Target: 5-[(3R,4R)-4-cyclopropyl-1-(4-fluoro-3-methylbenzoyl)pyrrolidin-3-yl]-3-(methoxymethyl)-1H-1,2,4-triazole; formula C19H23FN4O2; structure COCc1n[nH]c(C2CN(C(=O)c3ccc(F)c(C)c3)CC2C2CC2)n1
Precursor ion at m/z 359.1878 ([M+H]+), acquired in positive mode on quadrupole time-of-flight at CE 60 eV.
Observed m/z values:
- Weak [≤ 5 %]: 127.057
- Medium [5–30 %]: 83.030
- Strong [> 30 %]: 109.046 [C7H6F+], 137.041 [C8H6FO+]
CCS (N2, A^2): 188.3
